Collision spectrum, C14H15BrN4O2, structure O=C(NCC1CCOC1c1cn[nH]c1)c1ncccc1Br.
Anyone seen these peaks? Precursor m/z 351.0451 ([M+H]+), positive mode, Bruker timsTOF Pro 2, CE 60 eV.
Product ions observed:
Intense: 155.945 [C5H3BrN+]
Moderate: 183.939 [C6H3BrNO+], 81.045 [C4H5N2+]
Faint: 173.955, 151.087 [C8H11N2O+], 121.076 [C7H9N2+], 118.053 [C7H6N2+], 106.066 [C7H8N+], 94.066 [C6H8N+], 77.040, 76.019 [C5H2N+]
CCS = 169.7
